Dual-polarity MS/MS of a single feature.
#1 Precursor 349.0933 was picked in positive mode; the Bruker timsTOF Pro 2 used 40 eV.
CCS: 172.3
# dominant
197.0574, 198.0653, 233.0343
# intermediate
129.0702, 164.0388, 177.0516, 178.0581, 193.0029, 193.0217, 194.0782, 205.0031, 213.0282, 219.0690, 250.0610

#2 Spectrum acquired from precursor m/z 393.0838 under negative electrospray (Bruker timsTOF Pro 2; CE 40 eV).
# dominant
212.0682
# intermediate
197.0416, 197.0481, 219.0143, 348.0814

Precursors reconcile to 348.0860 from 349.0933 as [M+H]+; 348.0856 from 393.0838 as [M+HCOO]-.
{"formula": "C15H16ClF3N2O2", "fragments": "from the [M+H]+ precursor, 250.0610 C11H12ClF3N+; 198.0653 C11H9F3+; 197.0574 C11H8F3+; 193.0029 C8H5ClF3+; 177.0516 C11H7F2+", "smiles": "CC(=O)NCC(=O)NCC1(c2cc(C(F)(F)F)ccc2Cl)CC1"}
